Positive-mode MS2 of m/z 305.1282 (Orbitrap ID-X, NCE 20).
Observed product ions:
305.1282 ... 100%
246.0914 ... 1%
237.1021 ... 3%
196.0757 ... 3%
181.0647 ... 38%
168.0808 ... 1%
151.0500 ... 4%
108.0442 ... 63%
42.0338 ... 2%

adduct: [M+H]+
candidate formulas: C19H16N2O2 (-0.8 ppm), C14H17ClN6 (+2.0 ppm), C12H21F4O2P (-2.0 ppm), C7H19F2N6O3P (-5.0 ppm); 22 CHNOPSFCl formulas within 5 ppm
formula: C19H16N2O2
precursor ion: C19H17N2O2+
smiles: CC(=NNC(=O)c1ccc(-c2ccccc2)cc1)c1ccco1
